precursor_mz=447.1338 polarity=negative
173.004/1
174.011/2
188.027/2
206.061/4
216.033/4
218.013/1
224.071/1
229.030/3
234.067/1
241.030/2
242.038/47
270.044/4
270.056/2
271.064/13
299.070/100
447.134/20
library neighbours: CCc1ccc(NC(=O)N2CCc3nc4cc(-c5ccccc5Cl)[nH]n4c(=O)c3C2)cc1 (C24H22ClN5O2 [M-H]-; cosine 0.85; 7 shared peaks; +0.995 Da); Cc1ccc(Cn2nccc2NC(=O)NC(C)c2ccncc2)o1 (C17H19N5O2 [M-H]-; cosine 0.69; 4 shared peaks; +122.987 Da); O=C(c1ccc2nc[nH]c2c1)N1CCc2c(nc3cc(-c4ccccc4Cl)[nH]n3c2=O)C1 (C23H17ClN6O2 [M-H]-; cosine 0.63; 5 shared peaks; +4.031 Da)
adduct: [M-H]-
candidate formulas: C21H17FN8O3 (+0.7 ppm), C23H21ClN6O2 (-0.8 ppm), C24H24N4OS2 (+4.3 ppm), C21H26ClN4O3P (-4.5 ppm); 135 CHNOPSFCl formulas within 5 ppm
formula: C23H21ClN6O2
smiles: c12c(C(=O)N3CCc4c(nc5cc(-c6ccccc6Cl)[nH]n5c4=O)C3)n[nH]c1CCCC2
instrument: Orbitrap ID-X, MSn scans merged into one pseudo-MS2
collision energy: stepped or merged NCE 20/40/60
